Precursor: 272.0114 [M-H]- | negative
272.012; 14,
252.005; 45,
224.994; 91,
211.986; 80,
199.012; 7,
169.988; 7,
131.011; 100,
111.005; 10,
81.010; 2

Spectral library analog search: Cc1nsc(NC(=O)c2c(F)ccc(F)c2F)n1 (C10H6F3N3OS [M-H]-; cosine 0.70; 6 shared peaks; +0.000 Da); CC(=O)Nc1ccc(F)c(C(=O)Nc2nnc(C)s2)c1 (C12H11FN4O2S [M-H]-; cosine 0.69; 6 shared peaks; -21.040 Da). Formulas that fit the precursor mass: C10H6F3N3OS (+1.1 ppm), C13H5F2N3S (+5.3 ppm), C10H9FNO5P (-5.7 ppm), C9H4N7O2P (+8.3 ppm), C10H3F4N3O2 (+9.3 ppm); 42 CHNOPSFCl formulas within 10 ppm. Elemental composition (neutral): C10H6F3N3OS. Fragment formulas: 252.005 C10H4F2N3OS-, 224.994 C9H3F2N2OS-, 131.011 C6H2F3-, 111.005 C6HF2-. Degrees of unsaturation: 8. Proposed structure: Cc1nsc(NC(=O)c2c(F)cc(F)cc2F)n1. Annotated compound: 2,4,6-trifluoro-N-(3-methyl-1,2,4-thiadiazol-5-yl)benzamide. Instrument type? Bruker timsTOF Pro 2. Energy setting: 20 eV. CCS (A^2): 152.9.
